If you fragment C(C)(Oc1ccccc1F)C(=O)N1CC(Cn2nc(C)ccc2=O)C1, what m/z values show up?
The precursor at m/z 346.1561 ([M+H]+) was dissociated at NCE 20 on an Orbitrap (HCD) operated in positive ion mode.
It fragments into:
# high (above 30% of base peak)
346.1555 [C18H21FN3O3+]
# mid (5-30%)
70.0650 [C4H8N+] / 111.0551 [C5H7N2O+] / 149.0708 [C8H9N2O+] / 163.0865 [C9H11N2O+] / 235.1315 / 236.1081 [C13H15FNO2+]
# low (below 5%)
124.0755 [C7H10NO+] / 151.0865 [C8H11N2O+] / 162.0787 [C9H10N2O+] / 181.0971
